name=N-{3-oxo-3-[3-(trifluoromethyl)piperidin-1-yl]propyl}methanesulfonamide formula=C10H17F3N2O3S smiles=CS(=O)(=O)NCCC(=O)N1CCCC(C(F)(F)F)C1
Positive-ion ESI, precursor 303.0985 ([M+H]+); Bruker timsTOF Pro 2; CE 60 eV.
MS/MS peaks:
67.0536 <3> "C5H7+" / 73.0448 <6> "C4H6F+" / 77.0199 <51> "C3H3F2+" / 77.0388 <16> / 78.9846 <16> "CH3O2S+" / 89.0200 <5> "C4H3F2+" / 95.0107 <11> "C3H2F3+" / 95.0292 <3> / 97.0452 <74> "C6H6F+" / 108.0112 <15> "C2H6NO2S+" / 109.0263 <9> "C4H4F3+" / 117.0515 <44> "C6H7F2+" / 126.0922 <3> "C7H12NO+" / 134.0784 <11> "C6H10F2N+" / 137.0572 <8> "C6H8F3+" / 138.0523 <5> "C5H7F3N+" / 152.0696 <17> / 154.0841 <100> "C6H11F3N+" / 180.0641 <7> "C7H9F3NO+" / 180.0987 <8> "C8H13F3N+"
